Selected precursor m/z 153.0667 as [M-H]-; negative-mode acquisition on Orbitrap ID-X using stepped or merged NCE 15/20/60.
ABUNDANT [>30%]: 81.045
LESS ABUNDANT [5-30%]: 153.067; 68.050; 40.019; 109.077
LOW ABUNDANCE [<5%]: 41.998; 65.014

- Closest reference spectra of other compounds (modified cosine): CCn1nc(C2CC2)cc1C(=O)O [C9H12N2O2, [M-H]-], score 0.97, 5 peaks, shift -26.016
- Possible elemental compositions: C7H10N2O2 (-1.6 ppm)
- Which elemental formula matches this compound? C7H10N2O2
- Translate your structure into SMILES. CCn1nc(C)cc1C(=O)O
